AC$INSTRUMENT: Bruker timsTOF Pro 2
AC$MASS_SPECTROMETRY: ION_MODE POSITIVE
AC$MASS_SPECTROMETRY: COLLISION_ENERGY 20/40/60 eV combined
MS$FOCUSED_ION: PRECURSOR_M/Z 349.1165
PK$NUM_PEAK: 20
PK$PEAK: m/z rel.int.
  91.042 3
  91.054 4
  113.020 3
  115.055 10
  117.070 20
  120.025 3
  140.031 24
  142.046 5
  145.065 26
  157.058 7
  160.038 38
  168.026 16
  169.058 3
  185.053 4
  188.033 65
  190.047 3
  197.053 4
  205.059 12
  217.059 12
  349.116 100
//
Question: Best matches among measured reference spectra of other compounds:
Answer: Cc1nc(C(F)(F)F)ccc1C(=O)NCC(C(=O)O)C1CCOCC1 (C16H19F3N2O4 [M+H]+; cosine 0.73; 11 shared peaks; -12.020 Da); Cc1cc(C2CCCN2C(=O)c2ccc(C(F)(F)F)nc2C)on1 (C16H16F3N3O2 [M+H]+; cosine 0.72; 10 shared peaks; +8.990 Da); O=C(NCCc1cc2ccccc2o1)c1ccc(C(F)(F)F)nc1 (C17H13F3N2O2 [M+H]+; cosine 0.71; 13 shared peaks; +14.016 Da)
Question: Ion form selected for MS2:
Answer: [M+H]+
Question: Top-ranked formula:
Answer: C18H15F3N2O2
Question: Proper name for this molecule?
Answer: N-[2-(1-benzofuran-2-yl)ethyl]-2-methyl-6-(trifluoromethyl)pyridine-3-carboxamide
Question: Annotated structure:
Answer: Cc1nc(C(F)(F)F)ccc1C(=O)NCCc1cc2ccccc2o1
